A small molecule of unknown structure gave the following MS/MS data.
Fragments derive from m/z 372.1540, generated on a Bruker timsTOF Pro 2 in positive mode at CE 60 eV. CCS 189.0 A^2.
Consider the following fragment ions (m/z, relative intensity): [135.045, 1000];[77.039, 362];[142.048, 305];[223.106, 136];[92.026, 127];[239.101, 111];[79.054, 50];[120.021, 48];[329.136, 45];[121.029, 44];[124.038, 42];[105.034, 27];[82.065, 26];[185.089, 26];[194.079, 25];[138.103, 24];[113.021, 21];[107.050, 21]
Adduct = [M+H]+
Formula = C17H20F3N3O3
Groups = alcohol, methoxy, tertiary amine, benzene ring, piperidine, trifluoromethyl
Smiles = FC(F)(F)C(O)CN1CCC(c2noc(-c3ccccc3OC)n2)CC1
